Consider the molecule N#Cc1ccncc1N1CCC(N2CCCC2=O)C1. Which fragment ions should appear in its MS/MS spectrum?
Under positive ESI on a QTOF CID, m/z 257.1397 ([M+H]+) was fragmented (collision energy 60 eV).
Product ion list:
78.035 <27> (C5H4N+), 103.031 <63> (C6H3N2+), 105.045 <59> (C6H5N2+), 118.066 <25> (C8H8N+), 128.051 <38> (C9H6N+), 130.054 <30> (C8H6N2+), 132.058 <67> (C7H6N3+), 145.077 <58> (C9H9N2+), 155.061 <100> (C10H7N2+), 157.064 <29>, 170.072 <47> (C10H8N3+)
